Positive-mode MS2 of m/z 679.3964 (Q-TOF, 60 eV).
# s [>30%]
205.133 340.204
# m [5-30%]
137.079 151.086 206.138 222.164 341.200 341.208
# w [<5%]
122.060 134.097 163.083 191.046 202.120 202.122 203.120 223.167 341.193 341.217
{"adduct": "[2M+H]+", "formula": "C20H25N3O2", "fragments": "205.133 C12H17N2O+; 202.122 C13H16NO+; 151.086 C8H11N2O+; 122.060 C7H8NO+", "smiles": "Cn1ccc(CN2CCC(NC(=O)Cc3ccccc3)CC2)cc1=O"}
